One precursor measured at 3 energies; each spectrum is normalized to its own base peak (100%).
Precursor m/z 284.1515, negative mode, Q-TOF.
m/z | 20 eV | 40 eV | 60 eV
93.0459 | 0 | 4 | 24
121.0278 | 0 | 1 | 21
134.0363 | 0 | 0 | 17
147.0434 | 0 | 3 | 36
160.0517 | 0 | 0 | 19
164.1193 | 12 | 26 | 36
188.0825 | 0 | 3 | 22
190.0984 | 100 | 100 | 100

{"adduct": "[M-H]-", "formula": "C15H19N5O", "smiles": "C1CCCCC1c1cc(NC(=O)Nc2cccnc2)n[nH]1", "name": "3-(5-cyclohexyl-1H-pyrazol-3-yl)-1-(pyridin-3-yl)urea"}
